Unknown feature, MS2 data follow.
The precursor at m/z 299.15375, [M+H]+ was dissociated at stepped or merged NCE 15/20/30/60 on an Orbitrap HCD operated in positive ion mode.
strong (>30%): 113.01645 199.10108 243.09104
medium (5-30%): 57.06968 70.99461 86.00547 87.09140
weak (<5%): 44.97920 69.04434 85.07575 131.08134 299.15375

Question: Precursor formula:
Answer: C13H23N4O2S+
Question: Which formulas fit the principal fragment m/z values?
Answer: 243.09104 C9H15N4O2S+; 199.10108 C8H15N4S+; 113.01645 C4H5N2S+; 87.09140 C4H11N2+; 57.06968 C4H9+
Question: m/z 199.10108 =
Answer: C8H15N4S+
Question: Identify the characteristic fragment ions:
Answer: 57.06968 = butyl cation
Question: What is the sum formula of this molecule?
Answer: C13H22N4O2S
Question: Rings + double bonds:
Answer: 5
Question: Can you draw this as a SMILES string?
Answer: O(C(=O)N1CCN(Cc2csc(N)n2)CC1)C(C)(C)C
